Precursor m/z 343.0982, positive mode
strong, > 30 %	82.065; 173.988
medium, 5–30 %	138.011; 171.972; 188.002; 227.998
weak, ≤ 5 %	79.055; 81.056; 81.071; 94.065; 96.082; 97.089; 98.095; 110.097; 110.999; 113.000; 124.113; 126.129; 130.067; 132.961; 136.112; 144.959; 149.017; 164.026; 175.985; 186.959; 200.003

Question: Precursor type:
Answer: [M+H]+
Question: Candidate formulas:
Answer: C16H20Cl2N2O2 (+2.2 ppm), C11H17ClF6N2O (-7.1 ppm), C13H20ClFO7 (+8.1 ppm), C16H19FO5S (-8.2 ppm); 102 CHNOPSFCl formulas within 10 ppm
Question: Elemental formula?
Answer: C16H20Cl2N2O2
Question: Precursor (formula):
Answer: C16H21Cl2N2O2+
Question: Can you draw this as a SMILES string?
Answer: CC1CN(C2CCN(c3ccc(Cl)cc3Cl)C2=O)CCC1O
Question: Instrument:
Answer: Bruker timsTOF Pro 2
Question: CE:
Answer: 60 eV
Question: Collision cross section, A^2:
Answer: 179.3
